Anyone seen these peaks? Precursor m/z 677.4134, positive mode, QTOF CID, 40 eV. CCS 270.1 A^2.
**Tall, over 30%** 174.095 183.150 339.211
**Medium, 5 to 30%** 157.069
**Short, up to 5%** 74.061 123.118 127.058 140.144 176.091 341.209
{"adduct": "[2M+H]+", "neutral_mass": "338.2028", "formula": "C18H30N2O2S", "smiles": "O=C(NC1CCCC(C2CC2)C1)NC1CCOC2(CCSC2)C1"}
